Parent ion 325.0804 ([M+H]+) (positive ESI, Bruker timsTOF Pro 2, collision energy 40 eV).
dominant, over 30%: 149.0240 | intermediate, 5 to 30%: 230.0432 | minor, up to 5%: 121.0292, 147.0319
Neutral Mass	324.0722
Formula	C15H11F3N2O3
Fragments	230.0432 C10H7F3NO2+; 149.0240 C8H5O3+
Smiles	O=C(c1cccc2c1OCO2)N(CC(F)(F)F)c1ccccn1
